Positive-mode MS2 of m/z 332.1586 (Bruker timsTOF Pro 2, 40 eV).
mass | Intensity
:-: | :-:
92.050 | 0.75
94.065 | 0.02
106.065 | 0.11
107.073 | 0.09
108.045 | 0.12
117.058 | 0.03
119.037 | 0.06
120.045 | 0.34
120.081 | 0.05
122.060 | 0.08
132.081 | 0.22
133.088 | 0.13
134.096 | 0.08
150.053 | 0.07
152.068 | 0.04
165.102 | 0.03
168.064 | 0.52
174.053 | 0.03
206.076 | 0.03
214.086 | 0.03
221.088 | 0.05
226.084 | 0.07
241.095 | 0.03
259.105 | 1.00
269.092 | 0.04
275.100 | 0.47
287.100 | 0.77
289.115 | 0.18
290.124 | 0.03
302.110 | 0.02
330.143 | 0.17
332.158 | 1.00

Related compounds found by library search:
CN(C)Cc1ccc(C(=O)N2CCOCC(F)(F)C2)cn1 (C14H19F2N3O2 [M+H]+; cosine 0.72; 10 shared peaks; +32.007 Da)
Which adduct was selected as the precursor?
[M+H]+
Formula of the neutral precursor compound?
C15H20F3N3O2
In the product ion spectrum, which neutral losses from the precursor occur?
C2H7N (dimethylamine or ethylamine) to 287.100
Identify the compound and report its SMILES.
c1(C(=O)N2CCCC(O)(C(F)(F)F)C2)ccc(CN(C)C)nc1
